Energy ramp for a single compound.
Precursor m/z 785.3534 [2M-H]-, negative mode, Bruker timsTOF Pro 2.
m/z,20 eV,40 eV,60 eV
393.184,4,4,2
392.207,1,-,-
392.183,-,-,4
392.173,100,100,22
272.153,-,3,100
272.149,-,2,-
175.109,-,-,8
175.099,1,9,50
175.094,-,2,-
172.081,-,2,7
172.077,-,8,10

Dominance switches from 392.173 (C21H22N5O3-) to 272.153 (C14H18N5O-) across the collision energy range.
Fragments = 392.173 C21H22N5O3-; 272.153 C14H18N5O-; 175.099 C9H11N4-
Formula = C21H23N5O3
Smiles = CC(C)c1nnc2ccc(NC(=O)C3CCCN3C(=O)c3ccccc3O)cn12
